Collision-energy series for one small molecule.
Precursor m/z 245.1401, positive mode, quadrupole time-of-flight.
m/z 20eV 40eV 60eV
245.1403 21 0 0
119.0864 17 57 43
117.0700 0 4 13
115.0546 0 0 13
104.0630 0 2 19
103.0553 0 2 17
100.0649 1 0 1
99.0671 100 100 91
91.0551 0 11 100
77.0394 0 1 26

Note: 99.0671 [C3H7N4+] is the top peak at low CE, replaced by 91.0551 [C7H7+] once the energy is high.
Ion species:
[M+H]+
Propose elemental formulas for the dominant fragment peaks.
119.0864 C9H11+; 117.0700 C9H9+; 115.0546 C9H7+; 104.0630 C8H8+; 103.0553 C8H7+; 99.0671 C3H7N4+; 91.0551 C7H7+; 77.0394 C6H5+
Which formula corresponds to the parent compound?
C13H16N4O
Which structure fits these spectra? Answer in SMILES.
Cc1ccc(C)c(CC(=O)Nc2nncn2C)c1
Known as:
2-(2,5-dimethylphenyl)-N-(4-methyl-4H-1,2,4-triazol-3-yl)acetamide
